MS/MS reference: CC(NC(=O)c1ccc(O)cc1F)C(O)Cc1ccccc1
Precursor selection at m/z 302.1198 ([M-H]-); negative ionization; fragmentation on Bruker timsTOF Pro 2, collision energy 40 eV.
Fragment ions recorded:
strong, over 30%: 111.026 [C6H4FO-]
medium, 5 to 30%: 91.019 [C6H3O-] 136.021 [C7H3FNO-] 137.041 154.031 [C7H5FNO2-] 164.052 [C9H7FNO-]
weak, up to 5%: 162.056 [C9H8NO2-]
